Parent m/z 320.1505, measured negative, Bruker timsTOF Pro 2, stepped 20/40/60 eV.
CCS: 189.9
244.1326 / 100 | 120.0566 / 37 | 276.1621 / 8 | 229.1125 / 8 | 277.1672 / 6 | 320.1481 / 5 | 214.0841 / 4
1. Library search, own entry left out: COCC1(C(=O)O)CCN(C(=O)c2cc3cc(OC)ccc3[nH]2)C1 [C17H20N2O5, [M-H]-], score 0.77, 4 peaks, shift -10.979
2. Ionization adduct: [M-H]-
3. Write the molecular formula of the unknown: C17H23NO5
4. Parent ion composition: C17H22NO5-
5. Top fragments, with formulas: 244.1326 C15H18NO2-, 120.0566 C8H8O-
6. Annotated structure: COc1c(C)cc(C(=O)N2CC(OC)CC2CC(=O)O)cc1C
